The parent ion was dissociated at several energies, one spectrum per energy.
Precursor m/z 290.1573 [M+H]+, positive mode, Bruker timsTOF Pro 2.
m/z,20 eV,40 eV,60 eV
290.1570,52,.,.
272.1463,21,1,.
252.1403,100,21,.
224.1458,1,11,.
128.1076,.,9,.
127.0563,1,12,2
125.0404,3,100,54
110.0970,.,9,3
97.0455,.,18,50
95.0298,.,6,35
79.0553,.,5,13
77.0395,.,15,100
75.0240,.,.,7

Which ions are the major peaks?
272.1463 C14H20F2NO2+; 95.0298 C3H5F2O+
Elemental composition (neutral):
C14H21F2NO3
Give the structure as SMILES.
C1CC2OCCC2CN1C(=O)C(F)(F)C1(O)CCCC1
